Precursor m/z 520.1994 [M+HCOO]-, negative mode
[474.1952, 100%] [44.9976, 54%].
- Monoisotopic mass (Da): 475.2020
- Candidate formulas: C26H26FN5O3 (-1.6 ppm), C19H31F2N7OS2 (+2.6 ppm), C20H39ClFNO4S2 (+4.0 ppm); 97 CHNOPSFCl formulas within 5 ppm
- Which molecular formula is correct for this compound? C26H26FN5O3
- Major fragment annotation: 474.1952 C26H25FN5O3-
- Detected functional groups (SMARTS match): amide, lactam, methoxy, benzene ring, indole, pyrazole, aryl fluoride
- Please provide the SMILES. COc1ccc2[nH]cc(CCNC(=O)c3cc4n(n3)CCCN(Cc3ccc(F)cc3)C4=O)c2c1
- Instrument: Orbitrap ID-X
- Which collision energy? NCE 20
